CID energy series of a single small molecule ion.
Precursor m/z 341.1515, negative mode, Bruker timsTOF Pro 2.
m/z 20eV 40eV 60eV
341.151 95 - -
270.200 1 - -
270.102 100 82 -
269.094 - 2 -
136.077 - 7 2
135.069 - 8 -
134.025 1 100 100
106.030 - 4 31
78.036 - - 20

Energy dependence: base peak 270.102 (C15H14N2O3-) at low CE -> 134.025 (C7H4NO2-) at high CE.
Q: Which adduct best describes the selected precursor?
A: [M-H]-
Q: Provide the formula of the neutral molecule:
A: C19H22N2O4
Q: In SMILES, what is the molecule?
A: c1cc(OC2CCOC2)ccc1NC(=O)c1cc(CCC)[nH]c(=O)c1
